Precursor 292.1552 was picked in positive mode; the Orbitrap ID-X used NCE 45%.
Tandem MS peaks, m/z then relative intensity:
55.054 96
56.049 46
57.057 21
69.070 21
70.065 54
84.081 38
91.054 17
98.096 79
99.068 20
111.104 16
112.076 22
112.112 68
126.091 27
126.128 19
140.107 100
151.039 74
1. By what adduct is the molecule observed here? [M+H]+
2. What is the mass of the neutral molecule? 291.1471
3. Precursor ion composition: C16H22NO4+
4. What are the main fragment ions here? 140.107 C8H14NO+; 98.096 C6H12N+; 55.054 C4H7+
5. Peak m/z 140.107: C8H14NO+
6. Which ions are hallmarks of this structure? 84.081 = tetrahydropyridinium (piperidine type)
7. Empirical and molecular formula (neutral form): C16H21NO4
8. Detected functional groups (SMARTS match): carboxylic acid, amide, benzene ring, piperidine
9. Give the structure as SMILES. c1cc(OCC(=O)N2C(C)CCCC2C)ccc1C(=O)O
